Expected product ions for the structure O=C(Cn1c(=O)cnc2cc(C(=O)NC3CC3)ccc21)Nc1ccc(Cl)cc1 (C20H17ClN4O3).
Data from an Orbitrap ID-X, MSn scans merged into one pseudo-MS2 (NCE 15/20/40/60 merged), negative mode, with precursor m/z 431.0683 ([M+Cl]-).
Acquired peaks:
+++ (>30%):
268.0713 [C14H10N3O3-], 242.0922 [C13H12N3O2-], 395.0896 [C20H16ClN4O3-], 159.0551 [C9H7N2O-]
++ (5-30%):
199.0502 [C11H7N2O2-], 185.0347 [C10H5N2O2-], 189.0659 [C10H9N2O2-], 157.0400 [C9H5N2O-], 215.0452 [C11H7N2O3-], 203.0448
